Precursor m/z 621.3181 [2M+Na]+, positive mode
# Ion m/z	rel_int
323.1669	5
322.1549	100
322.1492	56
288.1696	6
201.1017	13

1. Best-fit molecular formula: C17H21N3O2
2. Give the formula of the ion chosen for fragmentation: C34H42N6NaO4+
3. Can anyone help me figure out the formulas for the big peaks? 201.1017 C12H13N2O+
4. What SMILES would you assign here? C=CCCC(=O)NC(c1ccc(OC)cc1)c1nccn1C
5. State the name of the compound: N-[(4-methoxyphenyl)(1-methyl-1H-imidazol-2-yl)methyl]pent-4-enamide
6. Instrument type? Bruker timsTOF Pro 2
7. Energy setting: 40 eV
8. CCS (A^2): 253.8
